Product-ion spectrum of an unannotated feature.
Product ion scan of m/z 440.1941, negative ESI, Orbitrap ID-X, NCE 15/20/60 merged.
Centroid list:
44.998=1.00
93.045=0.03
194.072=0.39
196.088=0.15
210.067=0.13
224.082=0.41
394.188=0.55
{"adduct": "[M+HCOO]-", "neutral_losses": "CH2O2 (formic acid from the adduct) to 394.188", "formula": "C21H25N5O3", "groups": "amide, tertiary amine, benzene ring, pyridine, morpholine, imidazole", "name": "N-[3-(MORPHOLIN-4-YL)PROPYL]-2-{2-OXO-3-PHENYL-1H,2H,3H-IMIDAZO[4,5-B]PYRIDIN-1-YL}ACETAMIDE", "smiles": "O=C(Cn1c(=O)n(-c2ccccc2)c2ncccc21)NCCCN1CCOCC1"}
